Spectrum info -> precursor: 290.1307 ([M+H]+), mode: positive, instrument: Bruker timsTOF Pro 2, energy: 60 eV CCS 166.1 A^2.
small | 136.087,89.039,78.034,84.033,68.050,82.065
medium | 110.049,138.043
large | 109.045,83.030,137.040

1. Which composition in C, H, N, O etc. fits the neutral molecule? C15H16FN3O2
2. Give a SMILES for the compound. Cc1ccc(C(=O)OCc2nnc(C)n2C2CC2)c(F)c1
